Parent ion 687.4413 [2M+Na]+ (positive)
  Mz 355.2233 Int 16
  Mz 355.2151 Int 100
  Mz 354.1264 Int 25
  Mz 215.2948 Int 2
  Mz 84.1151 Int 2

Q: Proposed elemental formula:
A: C20H29FN2O
Q: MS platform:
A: Bruker timsTOF Pro 2
Q: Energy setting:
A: 40 eV
Q: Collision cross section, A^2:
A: 281.6
